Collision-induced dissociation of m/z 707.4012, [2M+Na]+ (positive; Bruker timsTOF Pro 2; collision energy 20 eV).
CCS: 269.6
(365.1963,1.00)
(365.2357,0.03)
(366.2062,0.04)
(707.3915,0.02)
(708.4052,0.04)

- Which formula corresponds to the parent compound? C19H26N4O2
- What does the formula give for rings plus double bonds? 9
